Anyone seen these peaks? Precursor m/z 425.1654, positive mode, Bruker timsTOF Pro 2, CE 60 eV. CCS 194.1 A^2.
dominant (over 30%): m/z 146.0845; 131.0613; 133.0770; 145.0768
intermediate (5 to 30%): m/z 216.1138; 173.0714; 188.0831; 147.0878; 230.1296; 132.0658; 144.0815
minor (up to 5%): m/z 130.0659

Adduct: [M+H]+
Formula: C22H24N4O3S
Rdbe: 13
Groups: amide, sulfone, benzene ring, indole, imidazole
Smiles: CS(=O)(=O)Cc1nc2ccccc2n1CC(=O)NCCCn1ccc2ccccc21
